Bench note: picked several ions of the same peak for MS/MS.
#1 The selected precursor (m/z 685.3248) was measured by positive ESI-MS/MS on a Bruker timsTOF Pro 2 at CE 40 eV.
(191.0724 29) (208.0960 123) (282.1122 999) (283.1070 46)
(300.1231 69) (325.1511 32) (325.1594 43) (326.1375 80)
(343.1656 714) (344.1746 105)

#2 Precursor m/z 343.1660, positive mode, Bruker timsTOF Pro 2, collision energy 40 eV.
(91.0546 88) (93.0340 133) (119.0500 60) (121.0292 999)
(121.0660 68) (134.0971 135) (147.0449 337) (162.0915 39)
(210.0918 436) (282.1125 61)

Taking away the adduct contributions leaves 342.1588 from 685.3248 as [2M+H]+; 342.1587 from 343.1660 as [M+H]+.
Based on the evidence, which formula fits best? C19H22N2O4
Major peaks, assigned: from the [2M+H]+ precursor, 343.1656 C19H23N2O4+, 326.1375 C19H20NO4+, 283.1070 C16H15N2O3+, 282.1122 C17H16NO3+, 208.0960 C11H14NO3+
Resolved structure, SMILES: c1(OC(C)C(=O)Nc2cccc(C)c2)cccc(C(=O)NCCO)c1
